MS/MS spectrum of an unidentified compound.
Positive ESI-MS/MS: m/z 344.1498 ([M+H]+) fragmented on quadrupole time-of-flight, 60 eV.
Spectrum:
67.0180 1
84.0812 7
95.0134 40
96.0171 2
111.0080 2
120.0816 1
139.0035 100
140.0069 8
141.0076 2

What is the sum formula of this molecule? C19H21NO5. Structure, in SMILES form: Cc1ccc(C)c(OC2CCN(C(=O)c3ccc(C(=O)O)o3)CC2)c1.
